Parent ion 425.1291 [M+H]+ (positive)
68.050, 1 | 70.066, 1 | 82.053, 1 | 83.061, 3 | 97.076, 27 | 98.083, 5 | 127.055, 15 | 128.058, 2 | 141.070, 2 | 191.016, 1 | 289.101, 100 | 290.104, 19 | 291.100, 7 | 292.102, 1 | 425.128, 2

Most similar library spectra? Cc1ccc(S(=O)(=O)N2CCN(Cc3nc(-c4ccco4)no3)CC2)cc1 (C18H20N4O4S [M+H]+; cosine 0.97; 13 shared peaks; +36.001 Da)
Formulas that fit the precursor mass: C21H17F5N2O2 (+1.9 ppm), C21H20N4O4S (+3.1 ppm), C14H17FN10O3S (+6.7 ppm), C21H23ClF2N2OS (+7.2 ppm), C14H22F5N2O5P (+7.5 ppm); 242 CHNOPSFCl formulas within 10 ppm
Formula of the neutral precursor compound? C21H20N4O4S
Note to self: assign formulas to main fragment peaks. 289.101 C15H17N2O2S+, 127.055 C10H7+, 97.076 C5H9N2+
Give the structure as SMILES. O=S(=O)(c1ccc2ccccc2c1)N1CCN(Cc2nc(-c3ccco3)no2)CC1
Chemical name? 1-{[3-(furan-2-yl)-1,2,4-oxadiazol-5-yl]methyl}-4-(naphthalene-2-sulfonyl)piperazine
Which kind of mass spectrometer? Bruker timsTOF Pro 2
CE: 20/40/60 eV combined
Collision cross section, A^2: 205.0
